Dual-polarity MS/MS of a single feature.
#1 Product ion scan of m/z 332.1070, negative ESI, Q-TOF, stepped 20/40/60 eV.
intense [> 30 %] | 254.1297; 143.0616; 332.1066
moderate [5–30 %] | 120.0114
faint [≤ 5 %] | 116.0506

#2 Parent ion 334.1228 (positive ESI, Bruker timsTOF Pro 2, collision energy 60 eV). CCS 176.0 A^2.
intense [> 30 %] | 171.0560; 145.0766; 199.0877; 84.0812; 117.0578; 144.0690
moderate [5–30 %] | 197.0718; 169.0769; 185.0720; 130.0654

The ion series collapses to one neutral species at 333.1143 from 332.1070 as [M-H]-, 333.1155 from 334.1228 as [M+H]+.
- What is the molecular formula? C16H19N3O3S
- Base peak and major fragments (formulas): from the [M-H]- precursor, 254.1297 C15H16N3O-; 143.0616 C9H7N2-; 120.0114 C3H6NO2S-
- Compound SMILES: c1(NC(=O)C2CCCN(S(C)(=O)=O)C2)cnc2ccccc2c1
